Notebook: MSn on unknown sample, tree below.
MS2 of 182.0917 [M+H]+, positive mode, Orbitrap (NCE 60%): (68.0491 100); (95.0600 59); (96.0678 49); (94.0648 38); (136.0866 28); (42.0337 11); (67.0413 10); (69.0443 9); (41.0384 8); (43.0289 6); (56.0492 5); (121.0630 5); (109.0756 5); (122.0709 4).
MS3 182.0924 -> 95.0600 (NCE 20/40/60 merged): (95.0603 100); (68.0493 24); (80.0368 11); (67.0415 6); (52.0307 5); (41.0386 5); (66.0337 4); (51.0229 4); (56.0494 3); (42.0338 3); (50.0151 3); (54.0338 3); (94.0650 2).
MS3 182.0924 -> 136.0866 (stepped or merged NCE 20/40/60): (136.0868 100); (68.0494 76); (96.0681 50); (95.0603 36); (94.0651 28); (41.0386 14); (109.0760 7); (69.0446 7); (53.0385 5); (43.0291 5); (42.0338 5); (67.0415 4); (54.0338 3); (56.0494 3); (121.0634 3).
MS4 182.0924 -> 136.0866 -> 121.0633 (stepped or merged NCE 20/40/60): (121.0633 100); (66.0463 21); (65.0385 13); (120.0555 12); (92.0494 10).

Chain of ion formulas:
C8H12N3O2+ -(CH2O2)-> C7H10N3+ -(CH3)-> C6H7N3+
FORMULA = C8H11N3O2
SMILES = Cn1nc(C2CC2)nc1CC(=O)O
